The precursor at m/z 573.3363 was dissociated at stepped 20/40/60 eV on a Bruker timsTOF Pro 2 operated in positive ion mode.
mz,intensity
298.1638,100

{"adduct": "[2M+Na]+", "neutral_mass": "275.1746", "formula": "C14H21N5O", "name": "1-[(4,5-dimethyl-1,3-oxazol-2-yl)methyl]-2-(5-methyl-1H-1,2,4-triazol-3-yl)piperidine", "smiles": "Cc1nc(C2CCCCN2Cc2nc(C)c(C)o2)n[nH]1"}
